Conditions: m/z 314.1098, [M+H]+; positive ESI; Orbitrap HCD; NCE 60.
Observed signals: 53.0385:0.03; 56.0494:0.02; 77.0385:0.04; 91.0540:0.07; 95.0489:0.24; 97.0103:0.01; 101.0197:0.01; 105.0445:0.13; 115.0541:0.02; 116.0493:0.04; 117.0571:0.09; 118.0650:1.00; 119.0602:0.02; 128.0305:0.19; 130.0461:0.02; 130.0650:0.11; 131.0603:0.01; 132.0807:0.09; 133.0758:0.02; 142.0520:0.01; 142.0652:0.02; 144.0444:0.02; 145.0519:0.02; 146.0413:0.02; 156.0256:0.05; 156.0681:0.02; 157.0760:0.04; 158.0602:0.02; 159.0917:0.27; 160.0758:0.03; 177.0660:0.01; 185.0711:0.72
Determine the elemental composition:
C17H13F2N3O
Note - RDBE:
12
Write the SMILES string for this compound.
Cc1c(C(=O)Nc2cc(F)cc(F)c2)cnn1-c1ccccc1
